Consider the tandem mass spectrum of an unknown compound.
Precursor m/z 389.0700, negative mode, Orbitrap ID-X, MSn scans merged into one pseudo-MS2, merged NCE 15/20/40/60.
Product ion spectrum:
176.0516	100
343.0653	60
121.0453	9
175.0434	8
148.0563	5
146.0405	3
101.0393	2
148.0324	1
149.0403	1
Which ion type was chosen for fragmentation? [M+HCOO]-
Which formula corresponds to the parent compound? C18H14ClFN2O2
Top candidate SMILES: Cc1c(Cl)cccc1NC(=O)Cc1cc(-c2ccc(F)cc2)on1
